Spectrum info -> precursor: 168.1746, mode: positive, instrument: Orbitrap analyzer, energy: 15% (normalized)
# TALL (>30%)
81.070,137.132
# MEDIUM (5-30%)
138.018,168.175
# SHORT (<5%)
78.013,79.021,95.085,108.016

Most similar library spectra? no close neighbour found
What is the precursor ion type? [M+H]+
Write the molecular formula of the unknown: C11H21N
Which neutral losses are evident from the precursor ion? CH5N (methylamine) to 137.132
NP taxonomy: Terpenoids > Monoterpenoids > Camphane monoterpenoids
Best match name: N,2,3,3-tetramethylbicyclo[2.2.1]heptan-2-amine
Which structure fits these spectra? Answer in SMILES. CNC1(C)C2CCC(C2)C1(C)C
In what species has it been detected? Wettsteinia inversa
